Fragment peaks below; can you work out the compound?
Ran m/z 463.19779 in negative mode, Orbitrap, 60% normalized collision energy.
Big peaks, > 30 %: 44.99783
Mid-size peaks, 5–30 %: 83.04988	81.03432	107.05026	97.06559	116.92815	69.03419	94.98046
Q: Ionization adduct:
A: [M+HCOO]-
Q: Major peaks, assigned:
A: 107.05026 C7H7O-; 97.06559 C6H9O-; 83.04988 C5H7O-; 81.03432 C5H5O-; 44.99783 CHO2-
Q: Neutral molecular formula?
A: C23H30O7
Q: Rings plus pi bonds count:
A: 9
Q: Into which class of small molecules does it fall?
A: Organoheterocyclic compounds > Naphthofurans
Q: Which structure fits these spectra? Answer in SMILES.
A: CC(O)C(=O)C=CC=CC(=O)OC1C=C2COC(=O)C2(O)C2(C)CCCC(C)(C)C12
Q: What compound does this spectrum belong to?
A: (E,E)-6-carbonyl-7-hydroxy-2,4-octadienoic acid 6-strobilactone-B ester
Q: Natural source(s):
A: Aspergillus ustus
